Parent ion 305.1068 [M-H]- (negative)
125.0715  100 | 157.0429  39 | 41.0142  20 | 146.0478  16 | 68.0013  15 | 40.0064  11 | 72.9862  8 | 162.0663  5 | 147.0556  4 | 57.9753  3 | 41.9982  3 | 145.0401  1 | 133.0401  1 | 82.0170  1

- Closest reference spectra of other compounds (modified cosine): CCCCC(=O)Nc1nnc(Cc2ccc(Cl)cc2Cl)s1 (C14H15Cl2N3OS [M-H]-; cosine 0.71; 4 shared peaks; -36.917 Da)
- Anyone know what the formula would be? C14H18N4O2S
- Structure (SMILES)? Cc1cc(C)n(NC(=S)NC(=O)CC(C)C)c(=O)c1C#N
- Instrument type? Orbitrap ID-X, MSn scans merged into one pseudo-MS2
- Collision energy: merged NCE 15/20/40/60
